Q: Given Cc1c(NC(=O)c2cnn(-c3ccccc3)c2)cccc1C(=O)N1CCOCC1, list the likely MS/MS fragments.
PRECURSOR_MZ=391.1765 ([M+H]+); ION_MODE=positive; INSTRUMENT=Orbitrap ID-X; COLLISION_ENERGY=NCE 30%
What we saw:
304.108=1.00 C18H14N3O2+ / 286.097=0.02 C18H12N3O+ / 171.055=0.11 C10H7N2O+ / 160.039=0.09 C9H6NO2+ / 145.076=0.02 C9H9N2+ /
114.055=0.05 C5H8NO2+
